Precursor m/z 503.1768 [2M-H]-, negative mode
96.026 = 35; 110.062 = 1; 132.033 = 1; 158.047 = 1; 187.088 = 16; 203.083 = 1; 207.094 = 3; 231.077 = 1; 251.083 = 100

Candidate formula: C12H13FN2O3. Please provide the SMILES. O=C(NC1(C(=O)O)CCCC1)c1ccncc1F. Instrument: Bruker timsTOF Pro 2. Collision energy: stepped 20/40/60 eV.
